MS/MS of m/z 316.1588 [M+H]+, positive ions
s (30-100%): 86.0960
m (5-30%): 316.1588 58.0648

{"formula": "C16H21N5S", "precursor_ion": "C16H22N5S+", "smiles": "CCN(CC)Cc1nnc2sc(CCc3ccccc3)nn12", "name": "N-ethyl-N-{[6-(2-phenylethyl)[1,2,4]triazolo[3,4-b][1,3,4]thiadiazol-3-yl]methyl}ethanamine", "instrument": "Orbitrap ID-X", "collision_energy": "stepped or merged NCE 15/20/30/60"}
